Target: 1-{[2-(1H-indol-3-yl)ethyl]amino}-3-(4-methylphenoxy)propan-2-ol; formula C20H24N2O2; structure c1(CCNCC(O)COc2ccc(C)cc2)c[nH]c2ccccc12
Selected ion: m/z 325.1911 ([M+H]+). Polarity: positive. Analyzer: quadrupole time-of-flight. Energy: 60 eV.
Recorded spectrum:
mz_values <- c(77.0389, 91.0546, 103.0544, 115.0546, 117.0579, 117.0703, 127.0545, 128.0496, 142.0657, 143.0737, 144.0814)
intensity_values <- c(0.04, 0.17, 0.03, 0.28, 0.15, 0.33, 0.22, 0.06, 0.04, 0.50, 1.00)
annotation <- c("C6H5+", "C7H7+", "C8H7+", "C9H7+", "C8H7N+", "C9H9+", "C10H7+", "C9H6N+", "C10H8N+", "C10H9N+", "C10H10N+")
Ion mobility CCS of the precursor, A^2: 176.7
